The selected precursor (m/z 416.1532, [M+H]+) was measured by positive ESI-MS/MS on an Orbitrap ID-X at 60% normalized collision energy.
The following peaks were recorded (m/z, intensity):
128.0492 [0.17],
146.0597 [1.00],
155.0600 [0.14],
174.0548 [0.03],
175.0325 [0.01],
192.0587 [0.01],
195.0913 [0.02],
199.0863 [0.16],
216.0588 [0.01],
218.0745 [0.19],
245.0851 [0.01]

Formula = C23H21N5OS
Name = 2-{4-[5-(4-METHYL-1,3-THIAZOL-2-YL)PYRIDIN-2-YL]PIPERAZINE-1-CARBONYL}QUINOLINE
Smiles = c1ccc2nc(C(=O)N3CCN(c4ccc(-c5nc(C)cs5)cn4)CC3)ccc2c1
